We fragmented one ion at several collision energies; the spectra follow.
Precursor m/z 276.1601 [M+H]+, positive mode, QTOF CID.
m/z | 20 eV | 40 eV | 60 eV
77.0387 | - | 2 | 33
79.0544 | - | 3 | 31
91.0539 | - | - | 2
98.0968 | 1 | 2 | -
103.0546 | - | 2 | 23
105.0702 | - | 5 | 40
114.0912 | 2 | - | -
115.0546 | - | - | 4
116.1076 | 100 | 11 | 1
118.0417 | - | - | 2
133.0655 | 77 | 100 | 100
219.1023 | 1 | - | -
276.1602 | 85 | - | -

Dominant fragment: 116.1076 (C6H14NO+) at low energy, 133.0655 (C9H9O+) at high energy.
What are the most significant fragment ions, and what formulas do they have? 133.0655 C9H9O+; 116.1076 C6H14NO+; 105.0702 C8H9+; 103.0546 C8H7+; 79.0544 C6H7+; 77.0387 C6H5+. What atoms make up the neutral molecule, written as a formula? C16H21NO3. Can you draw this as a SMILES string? c1cc(CC(=O)N2CC(C)OCC2C)cc2c1OCC2.
